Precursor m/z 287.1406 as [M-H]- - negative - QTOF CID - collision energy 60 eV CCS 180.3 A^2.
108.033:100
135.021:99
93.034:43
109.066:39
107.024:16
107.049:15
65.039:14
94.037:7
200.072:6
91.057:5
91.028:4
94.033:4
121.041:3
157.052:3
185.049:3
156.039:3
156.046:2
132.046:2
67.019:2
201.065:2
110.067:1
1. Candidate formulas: C16H20N2O3 (+1.7 ppm), C13H24ClF3O (+3.8 ppm), C15H25ClO3 (-4.7 ppm); 19 CHNOPSFCl formulas within 10 ppm
2. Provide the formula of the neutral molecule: C16H20N2O3
3. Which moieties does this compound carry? amide, pyridine, furan
4. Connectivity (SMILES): CCCn1cc(NC(=O)CCc2ccc(C)o2)ccc1=O
5. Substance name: 3-(5-methylfuran-2-yl)-N-(6-oxo-1-propyl-1,6-dihydropyridin-3-yl)propanamide
